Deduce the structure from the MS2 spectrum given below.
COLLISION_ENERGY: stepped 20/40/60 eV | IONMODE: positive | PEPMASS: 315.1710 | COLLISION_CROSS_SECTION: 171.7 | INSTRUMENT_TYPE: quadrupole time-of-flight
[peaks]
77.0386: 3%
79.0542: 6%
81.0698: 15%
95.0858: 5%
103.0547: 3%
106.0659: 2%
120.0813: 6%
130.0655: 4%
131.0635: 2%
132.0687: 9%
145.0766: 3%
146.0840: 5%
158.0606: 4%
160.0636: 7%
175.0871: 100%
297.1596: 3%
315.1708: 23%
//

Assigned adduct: [M+H]+. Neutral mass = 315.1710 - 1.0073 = 314.1637 Da.
For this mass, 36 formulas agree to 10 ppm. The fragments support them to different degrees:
C11H22N8OS 0.0 ppm, 95%
C18H22N2O3 +2.2 ppm, 97%
C12H23N6O2P +5.5 ppm, 97%
C11H19FN8O2 +7.1 ppm, 97%
Equal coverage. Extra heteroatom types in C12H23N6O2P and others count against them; C18H22N2O3 stands (+2.2 ppm, RDBE 9).
How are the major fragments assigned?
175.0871 C10H11N2O+, loss of C8H12O2
160.0636 C9H8N2O+, loss of C9H15O2
132.0687 C8H8N2+, loss of C10H15O3
120.0813 C8H10N+, loss of C10H13NO3
95.0858 C7H11+, loss of C11H12N2O3
81.0698 C6H9+, loss of C12H14N2O3
79.0542 C6H7+, loss of C12H16N2O3
Formula C18H22N2O3 - structure Cc1ccc(-c2ncco2)cc1NC1CCC(CC(=O)O)CC1.
